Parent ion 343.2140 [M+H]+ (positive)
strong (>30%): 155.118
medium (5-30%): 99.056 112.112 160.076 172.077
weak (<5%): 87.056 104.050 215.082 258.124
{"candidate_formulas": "C19H26N4O2 (+3.4 ppm), C15H32ClFN2O3 (-5.3 ppm), C18H30O6 (+7.3 ppm); 32 CHNOPSFCl formulas within 10 ppm", "formula": "C19H26N4O2", "name": "3-[2-(2-phenyl-1,3-oxazol-4-yl)ethyl]-1-[2-(piperidin-1-yl)ethyl]urea", "smiles": "O=C(NCCc1coc(-c2ccccc2)n1)NCCN1CCCCC1", "instrument": "Bruker timsTOF Pro 2", "collision_energy": "40 eV", "ccs": "182.0"}
